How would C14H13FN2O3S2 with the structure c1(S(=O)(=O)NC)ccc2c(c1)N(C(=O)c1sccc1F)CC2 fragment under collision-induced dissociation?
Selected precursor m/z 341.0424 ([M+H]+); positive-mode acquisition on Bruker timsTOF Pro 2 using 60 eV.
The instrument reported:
(100.986,6);(128.981,100);(130.976,5);(154.066,7);(171.027,5);(184.056,8);(185.063,5);(227.035,9)
CCS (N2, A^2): 175.4
